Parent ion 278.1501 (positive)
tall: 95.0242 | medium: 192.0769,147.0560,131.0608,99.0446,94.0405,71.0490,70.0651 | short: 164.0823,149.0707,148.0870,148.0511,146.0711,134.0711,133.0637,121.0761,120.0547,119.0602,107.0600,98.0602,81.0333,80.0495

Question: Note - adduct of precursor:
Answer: [M+H]+
Question: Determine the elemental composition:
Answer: C14H19N3O3
Question: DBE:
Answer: 7
Question: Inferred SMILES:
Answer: O=C(NC1CC(C(=O)O)C1)c1ccnn1C1CCCC1
Question: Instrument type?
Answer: Bruker timsTOF Pro 2
Question: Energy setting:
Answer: 40 eV
Question: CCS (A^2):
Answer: 167.2
